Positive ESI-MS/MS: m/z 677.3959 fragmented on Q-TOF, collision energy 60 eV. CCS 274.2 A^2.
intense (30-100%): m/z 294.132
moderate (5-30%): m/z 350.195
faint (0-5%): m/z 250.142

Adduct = [2M+Na]+
Formula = C17H29NO5
Smiles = C1COCC(C(=O)N2C(C)CCC(C(=O)OC(C)(C)C)C2C)O1
